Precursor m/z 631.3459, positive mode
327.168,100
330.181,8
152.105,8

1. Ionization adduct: [2M+Na]+
2. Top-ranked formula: C17H24N2O3
3. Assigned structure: CC(C)OC1CCN(C(=O)NC2CCOc3ccccc32)C1
4. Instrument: Bruker timsTOF Pro 2
5. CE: 40 eV
6. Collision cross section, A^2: 244.8
